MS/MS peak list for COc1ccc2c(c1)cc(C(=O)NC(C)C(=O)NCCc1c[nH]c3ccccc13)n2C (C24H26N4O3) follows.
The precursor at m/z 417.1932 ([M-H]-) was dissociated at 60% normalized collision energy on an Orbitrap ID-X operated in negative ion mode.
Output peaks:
strong (>30%): 113.0346
medium (5-30%): 41.9979 [CNO-] 144.0442 160.0753
weak (<5%): 85.0398 145.0518 147.0313 159.0912
